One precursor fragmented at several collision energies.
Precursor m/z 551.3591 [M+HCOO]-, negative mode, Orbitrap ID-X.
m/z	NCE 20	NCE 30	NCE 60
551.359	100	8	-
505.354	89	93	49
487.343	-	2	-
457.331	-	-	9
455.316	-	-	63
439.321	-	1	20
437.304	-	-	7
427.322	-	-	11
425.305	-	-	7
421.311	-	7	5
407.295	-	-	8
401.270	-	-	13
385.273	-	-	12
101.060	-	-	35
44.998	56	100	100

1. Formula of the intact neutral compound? C30H50O6
2. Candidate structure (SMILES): C12CC(C)(C)C(O)C(O)C1(CO)C(O)CC1(C)C2=CCC2C3(C)CCC(O)C(C)(CO)C3CCC21C
